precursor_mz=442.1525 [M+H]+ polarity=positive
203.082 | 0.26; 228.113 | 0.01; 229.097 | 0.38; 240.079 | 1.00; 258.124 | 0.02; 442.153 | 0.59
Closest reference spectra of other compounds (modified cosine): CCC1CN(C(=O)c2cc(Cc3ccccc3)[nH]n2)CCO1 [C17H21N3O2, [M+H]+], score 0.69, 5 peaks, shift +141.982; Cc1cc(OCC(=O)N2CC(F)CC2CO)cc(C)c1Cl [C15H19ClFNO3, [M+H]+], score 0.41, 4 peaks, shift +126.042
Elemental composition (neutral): C23H24ClN3O4
Q: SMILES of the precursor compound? COc1ccc(-c2ccc(=O)n(CCNC(=O)COc3cc(C)c(Cl)c(C)c3)n2)cc1
MS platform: Orbitrap ID-X
CE: 20% (normalized)
